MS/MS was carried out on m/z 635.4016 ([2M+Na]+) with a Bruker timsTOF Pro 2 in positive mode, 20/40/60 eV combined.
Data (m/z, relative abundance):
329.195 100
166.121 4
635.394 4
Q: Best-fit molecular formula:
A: C16H26N4O2
Q: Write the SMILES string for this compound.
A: CCCC1(CO)CCN(C(=O)Nc2cc(C3CC3)n(C)n2)C1
Q: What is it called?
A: N-(5-cyclopropyl-1-methyl-1H-pyrazol-3-yl)-3-(hydroxymethyl)-3-propylpyrrolidine-1-carboxamide
